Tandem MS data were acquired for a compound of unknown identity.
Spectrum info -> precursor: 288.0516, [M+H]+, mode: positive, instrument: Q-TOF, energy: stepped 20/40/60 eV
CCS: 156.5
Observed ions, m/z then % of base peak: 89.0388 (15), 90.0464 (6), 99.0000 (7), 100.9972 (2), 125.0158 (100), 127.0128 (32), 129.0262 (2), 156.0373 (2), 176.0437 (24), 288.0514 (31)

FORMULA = C12H9ClF3N3
SMILES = FC(F)(F)c1ccnc(NCc2ccccc2Cl)n1
